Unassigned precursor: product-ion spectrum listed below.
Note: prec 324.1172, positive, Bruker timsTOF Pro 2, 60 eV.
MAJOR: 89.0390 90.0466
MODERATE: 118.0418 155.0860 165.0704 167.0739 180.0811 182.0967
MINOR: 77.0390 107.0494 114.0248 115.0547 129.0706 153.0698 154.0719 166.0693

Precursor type [M+H]+; M(neutral) = 324.1172 - 1.0073 = 323.1099 Da.
We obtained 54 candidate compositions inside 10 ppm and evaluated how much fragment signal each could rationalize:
C10H19ClFN7S +1.2 ppm, 99%
C18H17N3OS +2.1 ppm, 99%
C8H15F2N9OS +3.4 ppm, 100%
C15H15F2N3O3 +5.5 ppm, 99%
C11H14FN9S +6.9 ppm, 100%
Fragment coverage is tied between C18H17N3OS and C11H14FN9S; the assignment is C18H17N3OS (+2.1 ppm, RDBE 12).
Annotated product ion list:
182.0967 C13H12N+, loss of C5H6N2OS
180.0811 C13H10N+, loss of C5H8N2OS
167.0739 C12H9N+, loss of C6H9N2OS
90.0466 C7H6+, loss of C11H12N3OS
89.0390 C7H5+, loss of C11H13N3OS
Formula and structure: C18H17N3OS; Cn1ccnc1SCc1ccc(C(=O)Nc2ccccc2)cc1
